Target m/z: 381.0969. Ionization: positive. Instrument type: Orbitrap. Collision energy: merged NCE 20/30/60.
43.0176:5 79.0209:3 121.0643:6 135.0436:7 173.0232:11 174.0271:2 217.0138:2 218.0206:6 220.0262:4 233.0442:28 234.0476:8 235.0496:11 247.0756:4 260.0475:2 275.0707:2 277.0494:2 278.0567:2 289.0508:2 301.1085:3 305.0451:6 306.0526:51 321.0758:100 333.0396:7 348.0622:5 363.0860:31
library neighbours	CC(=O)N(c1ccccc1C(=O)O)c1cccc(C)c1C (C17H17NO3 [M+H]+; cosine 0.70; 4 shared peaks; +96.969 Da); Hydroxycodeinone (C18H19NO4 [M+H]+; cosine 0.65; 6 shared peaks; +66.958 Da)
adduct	[M+H-H2O]+
candidate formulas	C21H18O8 (+0.1 ppm), C9H25Cl2FN8S2 (-0.7 ppm), C12H24ClFO11 (+2.7 ppm), C22H14N4O4 (-3.3 ppm); 104 CHNOPSFCl formulas within 5 ppm
formula	C21H18O8
fragments	363.0860 C21H15O6+; 321.0758 C19H13O5+; 306.0526 C18H10O5+; 233.0442 C12H9O5+; 173.0232 C10H5O3+
diagnostic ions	135.0436 = methylenedioxybenzyl or methoxybenzoyl
np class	Polyketides; Polycyclic aromatic polyketides; Anthracyclines
name	Daunomycinone
smiles	COc1cccc2c1C(=O)c1c(O)c3c(c(O)c1C2=O)CC(O)(C(C)=O)CC3O
main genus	Streptomyces
